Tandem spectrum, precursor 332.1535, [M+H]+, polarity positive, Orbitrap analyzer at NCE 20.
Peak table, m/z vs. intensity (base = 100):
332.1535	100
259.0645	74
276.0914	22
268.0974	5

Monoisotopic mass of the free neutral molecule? 331.1467. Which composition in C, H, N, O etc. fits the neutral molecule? C16H21N5OS. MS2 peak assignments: 276.0914 C12H14N5OS+, 259.0645 C12H11N4OS+. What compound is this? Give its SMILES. CC(C)(C)NC(=O)CSc1nnc2n1CCN2c1ccccc1.
